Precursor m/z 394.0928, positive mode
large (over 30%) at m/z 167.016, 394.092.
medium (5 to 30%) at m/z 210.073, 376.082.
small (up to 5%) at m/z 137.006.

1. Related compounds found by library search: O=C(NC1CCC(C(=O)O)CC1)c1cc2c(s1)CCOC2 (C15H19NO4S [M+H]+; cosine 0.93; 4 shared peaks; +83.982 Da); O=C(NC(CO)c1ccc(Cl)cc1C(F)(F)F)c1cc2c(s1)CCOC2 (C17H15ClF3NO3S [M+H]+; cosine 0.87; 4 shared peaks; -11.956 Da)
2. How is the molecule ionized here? [M+H]+
3. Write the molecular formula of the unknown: C19H17F2NO4S
4. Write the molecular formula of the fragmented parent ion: C19H18F2NO4S+
5. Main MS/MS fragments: 376.082 C19H16F2NO3S+; 210.073 C11H10F2NO+; 167.016 C8H7O2S+
6. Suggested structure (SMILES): O=C(O)C1CN(C(=O)c2cc3c(s2)CCOC3)CC1c1ccc(F)cc1F
7. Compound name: (3R,4S)-4-(2,4-difluorophenyl)-1-{4H,6H,7H-thieno[3,2-c]pyran-2-carbonyl}pyrrolidine-3-carboxylic acid
8. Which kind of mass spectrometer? Bruker timsTOF Pro 2
9. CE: 20 eV
10. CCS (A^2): 189.5
